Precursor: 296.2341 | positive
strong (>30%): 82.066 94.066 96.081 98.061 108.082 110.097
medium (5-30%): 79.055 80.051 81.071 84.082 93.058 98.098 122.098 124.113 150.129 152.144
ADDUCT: [M+H]+
FORMULA: C16H29N3O2
PRECURSOR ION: C16H30N3O2+
FRAGMENTS: 110.097 C7H12N+; 108.082 C7H10N+; 98.061 C5H8NO+; 96.081 C6H10N+; 94.066 C6H8N+
SMILES: O=C(CN1CCC(O)(CN2CCCCC2)CC1)NC1CC1
INSTRUMENT: Bruker timsTOF Pro 2
COLLISION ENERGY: 60 eV
CCS: 172.2
